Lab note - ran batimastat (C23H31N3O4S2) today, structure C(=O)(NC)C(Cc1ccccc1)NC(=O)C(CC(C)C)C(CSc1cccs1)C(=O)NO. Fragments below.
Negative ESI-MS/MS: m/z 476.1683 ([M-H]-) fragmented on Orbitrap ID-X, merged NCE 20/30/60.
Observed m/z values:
41.9982 (36, CNO-), 92.0503 (137, C6H6N-), 114.9680 (928, C4H3S2-), 123.0324 (88), 124.0402 (47), 155.1189 (44, C8H15N2O-), 160.0767 (73, C10H10NO-), 161.0720 (91, C9H9N2O-), 166.0872 (673, C9H12NO2-), 168.1029 (67, C9H14NO2-), 174.0435 (31), 179.0825 (55, C9H11N2O2-), 181.0982 (58, C9H13N2O2-), 182.0821 (51, C9H12NO3-), 189.0668 (76, C10H9N2O2-), 205.0615 (216), 327.1701 (276, C19H23N2O3-), 328.1780 (75), 360.1912 (999, C19H26N3O4-), 476.1664 (78, C23H30N3O4S2-)
